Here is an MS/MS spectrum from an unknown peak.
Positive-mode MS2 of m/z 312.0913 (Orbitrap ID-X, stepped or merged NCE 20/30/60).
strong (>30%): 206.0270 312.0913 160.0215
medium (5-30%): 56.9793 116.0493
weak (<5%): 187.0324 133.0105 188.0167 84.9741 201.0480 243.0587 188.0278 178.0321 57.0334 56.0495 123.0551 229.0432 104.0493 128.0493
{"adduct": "[M+H]+", "formula": "C15H13N5OS", "smiles": "O=C(c1csc(-c2ccccc2)n1)N1CC(n2nccn2)C1"}
